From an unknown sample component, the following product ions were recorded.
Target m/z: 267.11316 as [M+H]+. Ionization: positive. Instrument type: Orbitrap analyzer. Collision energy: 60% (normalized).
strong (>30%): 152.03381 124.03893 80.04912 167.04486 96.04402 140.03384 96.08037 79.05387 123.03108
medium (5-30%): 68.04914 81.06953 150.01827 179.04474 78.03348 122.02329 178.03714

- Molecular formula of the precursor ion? C13H16FN2O3+
- Can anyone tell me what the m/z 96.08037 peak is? C6H10N+
- What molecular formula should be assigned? C13H15FN2O3
- What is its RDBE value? 7
- What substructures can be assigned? carboxylic acid; amide; pyridine
- Tentative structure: c1(C(=O)NC2CCCCC2F)cncc(C(=O)O)c1
